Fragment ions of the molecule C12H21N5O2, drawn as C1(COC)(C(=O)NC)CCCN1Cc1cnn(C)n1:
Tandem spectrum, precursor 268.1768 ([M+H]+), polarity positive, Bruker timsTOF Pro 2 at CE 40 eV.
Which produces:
- big peaks (> 30 %): 113.084 96.056 [C4H6N3+]
- mid-size peaks (5–30 %): 209.140 [C10H17N4O+] 177.115 [C9H13N4+] 136.089 [C7H10N3+] 98.061 [C5H8NO+]
- small peaks (≤ 5 %): 69.046
Collision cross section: 160.8
